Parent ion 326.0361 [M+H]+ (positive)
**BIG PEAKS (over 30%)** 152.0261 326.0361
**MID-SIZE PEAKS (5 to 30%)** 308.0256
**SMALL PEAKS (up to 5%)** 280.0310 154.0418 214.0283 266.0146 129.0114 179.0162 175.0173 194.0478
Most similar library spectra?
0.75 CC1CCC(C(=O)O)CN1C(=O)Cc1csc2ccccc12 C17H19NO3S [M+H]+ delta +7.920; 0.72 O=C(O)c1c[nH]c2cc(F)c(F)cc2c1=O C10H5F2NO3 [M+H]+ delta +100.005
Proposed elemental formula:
C13H12ClN3O3S
Deduced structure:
CC(=NNC1=NC(=O)C(CC(=O)O)S1)c1ccc(Cl)cc1
Instrument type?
Orbitrap ID-X
Collision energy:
NCE 20
